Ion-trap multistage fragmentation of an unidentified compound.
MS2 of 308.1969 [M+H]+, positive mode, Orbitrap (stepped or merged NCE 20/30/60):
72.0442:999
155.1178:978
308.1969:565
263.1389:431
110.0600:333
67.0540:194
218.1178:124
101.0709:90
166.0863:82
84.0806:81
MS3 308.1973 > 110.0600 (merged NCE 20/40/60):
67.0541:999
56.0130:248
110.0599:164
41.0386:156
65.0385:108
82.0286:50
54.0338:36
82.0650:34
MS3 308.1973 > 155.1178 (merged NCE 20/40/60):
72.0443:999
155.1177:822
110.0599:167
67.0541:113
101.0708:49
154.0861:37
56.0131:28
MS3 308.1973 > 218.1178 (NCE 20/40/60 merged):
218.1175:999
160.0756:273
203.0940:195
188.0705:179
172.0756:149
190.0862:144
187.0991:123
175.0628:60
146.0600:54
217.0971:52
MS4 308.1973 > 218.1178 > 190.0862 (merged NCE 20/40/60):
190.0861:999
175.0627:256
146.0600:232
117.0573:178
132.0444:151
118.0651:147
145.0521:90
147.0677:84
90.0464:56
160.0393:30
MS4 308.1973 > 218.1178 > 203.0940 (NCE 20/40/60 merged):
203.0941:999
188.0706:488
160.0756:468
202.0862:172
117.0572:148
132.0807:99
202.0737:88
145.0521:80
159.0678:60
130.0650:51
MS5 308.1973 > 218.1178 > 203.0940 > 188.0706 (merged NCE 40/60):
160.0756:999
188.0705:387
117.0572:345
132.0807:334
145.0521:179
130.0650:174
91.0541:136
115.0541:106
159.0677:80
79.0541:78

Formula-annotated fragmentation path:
C16H26N3O3+ -(C10H18N2O2)-> C6H8NO+
C16H26N3O3+ -(C8H11NO2)-> C8H15N2O+
C16H26N3O3+ -(C3H10N2O)-> C13H16NO2+ -(C2H4)-> C11H12NO2+
C16H26N3O3+ -(C3H10N2O)-> C13H16NO2+ -(CH3)-> C12H13NO2+ -(CH3)-> C11H10NO2+
- What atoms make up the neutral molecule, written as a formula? C16H25N3O3
- Translate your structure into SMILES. COc1cc(NC2CCCN(C(=O)N(C)C)C2)cc(OC)c1
